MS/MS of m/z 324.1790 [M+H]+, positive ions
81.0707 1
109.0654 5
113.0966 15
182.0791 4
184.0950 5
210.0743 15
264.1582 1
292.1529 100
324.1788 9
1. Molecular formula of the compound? C15H24F3NO3
2. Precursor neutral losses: CH4O (methanol) to 292.1529
3. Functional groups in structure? amide; alcohol; methoxy; trifluoromethyl
4. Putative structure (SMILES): COC1(C(=O)N2CCCC(O)(C(F)(F)F)CC2)CCCCC1
5. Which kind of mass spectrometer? Bruker timsTOF Pro 2
6. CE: 20 eV
7. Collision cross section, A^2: 167.9
